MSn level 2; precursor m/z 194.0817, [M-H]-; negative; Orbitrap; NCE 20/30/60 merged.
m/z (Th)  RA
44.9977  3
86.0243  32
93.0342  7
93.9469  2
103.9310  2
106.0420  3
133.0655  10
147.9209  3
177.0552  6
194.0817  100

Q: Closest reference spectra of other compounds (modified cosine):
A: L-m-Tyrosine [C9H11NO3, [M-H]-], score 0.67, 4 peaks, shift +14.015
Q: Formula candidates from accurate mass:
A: C5H14ClN5O (+1.5 ppm), C8H15F2NS (-1.8 ppm), C10H13NO3 (-2.9 ppm)
Q: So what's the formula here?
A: C10H13NO3
Q: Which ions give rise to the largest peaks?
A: 177.0552 C10H9O3-; 133.0655 C9H9O-; 106.0420 C7H6O-; 93.0342 C6H5O-; 86.0243 C3H4NO2-; 44.9977 CHO2-
Q: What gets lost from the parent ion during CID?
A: H3N (ammonia) to 177.0552
Q: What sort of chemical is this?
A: Phenylpropanoic acids
Q: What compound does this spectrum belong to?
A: Metyrosine
Q: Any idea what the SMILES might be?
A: CC(N)(Cc1ccc(O)cc1)C(=O)O
